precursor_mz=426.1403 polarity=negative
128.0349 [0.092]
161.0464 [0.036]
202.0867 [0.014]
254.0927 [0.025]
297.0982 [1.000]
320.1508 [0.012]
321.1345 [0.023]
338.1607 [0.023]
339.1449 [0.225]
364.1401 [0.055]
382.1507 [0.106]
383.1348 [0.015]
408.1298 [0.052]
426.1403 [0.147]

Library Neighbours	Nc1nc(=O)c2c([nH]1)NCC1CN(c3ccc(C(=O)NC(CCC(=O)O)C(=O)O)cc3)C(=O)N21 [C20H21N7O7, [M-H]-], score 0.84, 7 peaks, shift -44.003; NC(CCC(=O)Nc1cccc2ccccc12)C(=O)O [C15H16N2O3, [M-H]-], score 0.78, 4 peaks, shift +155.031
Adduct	[M-H]-
Candidate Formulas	C15H22ClN9O4 (-1.8 ppm), C12H22FN7O9 (+3.0 ppm), C20H21N5O6 (-3.8 ppm); 85 CHNOPSFCl formulas within 5 ppm
Formula	C20H21N5O6
Fragments	408.1298 C20H18N5O5-; 382.1507 C19H20N5O4-; 364.1401 C19H18N5O3-; 339.1449 C18H19N4O3-; 128.0349 C5H6NO3-
Class	Organic acids and derivatives > Carboxylic acids and derivatives > Amino acids, peptides, and analogues
Groups	carboxylic acid, amide, benzene ring, pyrimidine
Smiles	Nc1nc(=O)c2c(CCc3ccc(C(=O)NC(CCC(=O)O)C(=O)O)cc3)c[nH]c2[nH]1
Instrument	Orbitrap ID-X
Collision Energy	NCE 30
